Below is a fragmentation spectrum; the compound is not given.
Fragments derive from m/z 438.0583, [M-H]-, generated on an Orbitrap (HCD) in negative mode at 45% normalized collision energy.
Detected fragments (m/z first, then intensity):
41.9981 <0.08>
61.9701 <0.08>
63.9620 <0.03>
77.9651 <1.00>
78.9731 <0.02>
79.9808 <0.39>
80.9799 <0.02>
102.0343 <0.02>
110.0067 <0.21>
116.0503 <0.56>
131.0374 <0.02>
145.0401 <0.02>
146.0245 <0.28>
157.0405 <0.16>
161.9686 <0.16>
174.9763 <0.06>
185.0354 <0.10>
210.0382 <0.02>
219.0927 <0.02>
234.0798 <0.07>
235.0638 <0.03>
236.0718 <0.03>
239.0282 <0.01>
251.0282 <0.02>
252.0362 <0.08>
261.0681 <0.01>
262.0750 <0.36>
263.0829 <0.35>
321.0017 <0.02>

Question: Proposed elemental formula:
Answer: C21H17N3O4S2
Question: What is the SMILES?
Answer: NS(=O)(=O)c1ccc(CNC(=O)c2ccccc2-c2ncc(-c3ccccc3)o2)s1
